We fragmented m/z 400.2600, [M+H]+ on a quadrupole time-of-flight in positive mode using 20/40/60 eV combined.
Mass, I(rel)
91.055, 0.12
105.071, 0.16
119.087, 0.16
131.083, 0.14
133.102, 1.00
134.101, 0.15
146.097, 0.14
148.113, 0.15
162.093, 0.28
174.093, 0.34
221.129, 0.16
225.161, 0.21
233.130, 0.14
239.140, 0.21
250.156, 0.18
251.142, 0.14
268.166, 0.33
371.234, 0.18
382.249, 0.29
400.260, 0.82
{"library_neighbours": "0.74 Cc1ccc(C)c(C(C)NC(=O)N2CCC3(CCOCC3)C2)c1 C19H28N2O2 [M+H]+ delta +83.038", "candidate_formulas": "C18H36F3N3OS (-1.0 ppm), C17H39Cl2N5O (-1.1 ppm), C23H33N3O3 (+1.3 ppm), C12H33N9O6 (-6.7 ppm), C17H38FN3O4S (-10.0 ppm); 45 CHNOPSFCl formulas within 10 ppm", "formula": "C23H33N3O3", "fragments": "268.166 C13H22N3O3+; 174.093 C11H12NO+; 133.102 C10H13+", "smiles": "CC(=O)NCC12CC(C(=O)NC(C)c3cc(C)cc(C)c3)(C1)C1(CCNCC1)O2"}
